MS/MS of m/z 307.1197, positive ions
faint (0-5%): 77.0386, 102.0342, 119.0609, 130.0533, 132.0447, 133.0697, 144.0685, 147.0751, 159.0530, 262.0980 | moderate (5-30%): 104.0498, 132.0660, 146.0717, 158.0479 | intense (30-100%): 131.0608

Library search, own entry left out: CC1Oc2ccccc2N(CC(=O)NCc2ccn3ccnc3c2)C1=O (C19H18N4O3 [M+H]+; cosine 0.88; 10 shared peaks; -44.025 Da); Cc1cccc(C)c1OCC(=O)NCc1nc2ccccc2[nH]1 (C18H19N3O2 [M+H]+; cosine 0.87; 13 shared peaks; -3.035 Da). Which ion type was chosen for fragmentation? [M+H]+. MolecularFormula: C17H14N4O2. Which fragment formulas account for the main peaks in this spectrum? 158.0479 C9H6N2O+; 146.0717 C8H8N3+; 131.0608 C8H7N2+; 119.0609 C7H7N2+; 104.0498 C7H6N+. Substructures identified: amide; nitrile; benzene ring; imidazole. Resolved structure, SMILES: N#Cc1ccc(OCC(=O)NCc2nc3ccccc3[nH]2)cc1. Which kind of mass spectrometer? Bruker timsTOF Pro 2. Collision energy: 40 eV. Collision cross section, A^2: 177.1.
